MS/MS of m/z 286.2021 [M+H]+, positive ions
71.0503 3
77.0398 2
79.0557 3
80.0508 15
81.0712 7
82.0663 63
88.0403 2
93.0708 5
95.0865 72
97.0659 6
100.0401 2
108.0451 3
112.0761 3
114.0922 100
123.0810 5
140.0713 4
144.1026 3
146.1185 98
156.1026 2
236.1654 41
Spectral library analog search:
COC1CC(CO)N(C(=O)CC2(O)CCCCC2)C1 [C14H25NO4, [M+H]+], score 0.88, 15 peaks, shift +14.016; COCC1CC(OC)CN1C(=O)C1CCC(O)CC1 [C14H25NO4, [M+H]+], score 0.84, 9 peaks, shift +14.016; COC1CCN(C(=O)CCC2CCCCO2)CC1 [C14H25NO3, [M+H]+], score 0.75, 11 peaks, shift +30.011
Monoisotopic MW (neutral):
285.1940
Top-ranked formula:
C15H27NO4
Can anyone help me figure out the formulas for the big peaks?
236.1654 C14H22NO2+; 146.1185 C7H16NO2+; 114.0922 C6H12NO+; 97.0659 C6H9O+; 95.0865 C7H11+; 82.0663 C5H8N+; 81.0712 C6H9+; 80.0508 C5H6N+
Resolved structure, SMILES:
COCC1CC(OC)CN1C(=O)CC1(O)CCCCC1
Which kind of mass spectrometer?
Bruker timsTOF Pro 2
Which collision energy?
40 eV
Collision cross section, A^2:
165.6
